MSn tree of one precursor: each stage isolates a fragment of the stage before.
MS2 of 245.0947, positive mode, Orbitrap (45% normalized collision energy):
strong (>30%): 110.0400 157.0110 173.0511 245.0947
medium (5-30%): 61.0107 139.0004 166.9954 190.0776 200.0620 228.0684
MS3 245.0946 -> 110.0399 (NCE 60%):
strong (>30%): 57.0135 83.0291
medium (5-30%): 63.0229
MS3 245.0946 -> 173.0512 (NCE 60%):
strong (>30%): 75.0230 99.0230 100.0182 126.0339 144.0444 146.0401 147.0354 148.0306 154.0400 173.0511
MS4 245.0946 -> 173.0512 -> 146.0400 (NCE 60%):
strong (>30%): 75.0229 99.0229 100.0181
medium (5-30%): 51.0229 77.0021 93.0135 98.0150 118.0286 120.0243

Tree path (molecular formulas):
C11H10FN6+ -(C5H5N5)-> C6H5FN+
Question: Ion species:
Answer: [M+H]+
Question: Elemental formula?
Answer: C11H9FN6
Question: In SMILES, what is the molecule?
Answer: Nc1ncnc2n[nH]c(Nc3ccc(F)cc3)c12
